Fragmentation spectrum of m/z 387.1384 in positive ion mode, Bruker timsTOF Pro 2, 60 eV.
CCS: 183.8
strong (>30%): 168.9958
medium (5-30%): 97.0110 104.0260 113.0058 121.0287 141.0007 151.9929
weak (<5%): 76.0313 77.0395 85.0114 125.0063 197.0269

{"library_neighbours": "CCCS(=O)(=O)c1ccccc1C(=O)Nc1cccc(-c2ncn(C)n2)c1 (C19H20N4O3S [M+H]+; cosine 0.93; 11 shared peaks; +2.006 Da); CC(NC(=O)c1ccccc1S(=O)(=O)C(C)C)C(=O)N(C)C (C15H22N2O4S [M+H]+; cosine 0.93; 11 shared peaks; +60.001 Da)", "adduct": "[M+H]+", "candidate_formulas": "C14H21F3N2O7 (+2.7 ppm), C20H22N2O4S (+2.8 ppm), C17H23F5O2S (-7.2 ppm), C20H19FN2O5 (+8.6 ppm); 138 CHNOPSFCl formulas within 10 ppm", "formula": "C20H22N2O4S", "groups": "amide; sulfone; benzene ring", "smiles": "CCS(=O)(=O)c1ccccc1C(=O)Nc1cc(C(=O)NC2CC2)ccc1C", "name": "N-cyclopropyl-3-[2-(ethanesulfonyl)benzamido]-4-methylbenzamide"}
